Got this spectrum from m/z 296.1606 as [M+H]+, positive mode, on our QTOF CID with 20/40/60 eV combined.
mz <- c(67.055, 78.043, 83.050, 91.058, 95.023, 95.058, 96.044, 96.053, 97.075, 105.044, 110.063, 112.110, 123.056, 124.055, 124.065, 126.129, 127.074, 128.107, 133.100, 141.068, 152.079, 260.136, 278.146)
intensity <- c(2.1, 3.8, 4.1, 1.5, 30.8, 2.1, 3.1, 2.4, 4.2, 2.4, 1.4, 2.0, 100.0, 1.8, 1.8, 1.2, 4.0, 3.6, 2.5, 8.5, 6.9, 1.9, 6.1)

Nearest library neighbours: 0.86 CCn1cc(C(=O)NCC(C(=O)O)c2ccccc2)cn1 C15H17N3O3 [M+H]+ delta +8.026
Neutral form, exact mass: 295.1532
Chemical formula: C14H21N3O4
Structure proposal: CCn1cc(C(=O)NCC(C(=O)O)C2CCOCC2)cn1
